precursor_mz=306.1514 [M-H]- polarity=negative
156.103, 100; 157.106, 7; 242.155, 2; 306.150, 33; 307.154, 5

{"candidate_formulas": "C17H22FNO3 (+1.0 ppm), C15H24F3NS (+1.7 ppm), C11H23FN5O2P (+4.4 ppm), C12H25N3O4S (+6.8 ppm), C15H22ClN5 (+7.5 ppm); 22 CHNOPSFCl formulas within 10 ppm", "formula": "C17H22FNO3", "fragments": "156.103 C8H14NO2-", "rdbe": "7", "smiles": "O=C(O)CCC1CCCCN1C(=O)CCc1ccccc1F", "instrument": "Bruker timsTOF Pro 2", "collision_energy": "20 eV", "ccs": "184.5"}
